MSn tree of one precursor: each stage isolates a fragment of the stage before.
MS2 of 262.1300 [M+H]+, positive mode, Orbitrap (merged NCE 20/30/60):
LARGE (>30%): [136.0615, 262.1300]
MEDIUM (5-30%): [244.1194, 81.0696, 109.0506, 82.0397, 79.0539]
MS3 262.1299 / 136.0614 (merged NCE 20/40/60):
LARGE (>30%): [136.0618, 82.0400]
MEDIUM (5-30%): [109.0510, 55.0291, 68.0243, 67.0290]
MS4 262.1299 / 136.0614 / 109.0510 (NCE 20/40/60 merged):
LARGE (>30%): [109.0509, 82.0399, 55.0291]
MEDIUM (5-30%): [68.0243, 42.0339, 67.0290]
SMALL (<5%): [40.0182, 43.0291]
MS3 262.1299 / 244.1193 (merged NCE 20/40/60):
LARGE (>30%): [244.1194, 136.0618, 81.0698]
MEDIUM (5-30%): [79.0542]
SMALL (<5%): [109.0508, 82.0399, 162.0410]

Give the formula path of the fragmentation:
C12H16N5O2+, minus C7H10O2 gives C5H6N5+, minus CHN gives C4H5N4+
C12H16N5O2+, minus H2O gives C12H14N5O+
1. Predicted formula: C12H15N5O2
2. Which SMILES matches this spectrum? O=C(O)C1CCC(Nc2nccn3cnnc23)CC1
